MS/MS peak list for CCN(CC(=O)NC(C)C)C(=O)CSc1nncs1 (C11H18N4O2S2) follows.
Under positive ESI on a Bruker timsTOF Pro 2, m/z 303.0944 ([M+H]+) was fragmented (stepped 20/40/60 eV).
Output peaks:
1) peak 102.0367 / 2
2) peak 114.0555 / 3
3) peak 126.0552 / 10
4) peak 130.9738 / 14
5) peak 143.0841 / 3
6) peak 144.9880 / 4
7) peak 145.1336 / 19
8) peak 158.9687 / 100
9) peak 185.1291 / 9
10) peak 216.0267 / 7
11) peak 244.0219 / 20
Collision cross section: 166.4
